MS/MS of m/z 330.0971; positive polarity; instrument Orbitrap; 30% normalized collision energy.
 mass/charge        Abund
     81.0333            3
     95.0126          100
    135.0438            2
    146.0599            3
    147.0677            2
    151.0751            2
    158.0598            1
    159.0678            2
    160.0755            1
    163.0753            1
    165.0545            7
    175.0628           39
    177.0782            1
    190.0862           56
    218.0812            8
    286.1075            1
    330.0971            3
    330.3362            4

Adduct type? [M+H]+. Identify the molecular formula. C17H15NO6. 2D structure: COc1ccc(-c2cc(COC(=O)c3ccco3)no2)cc1OC.
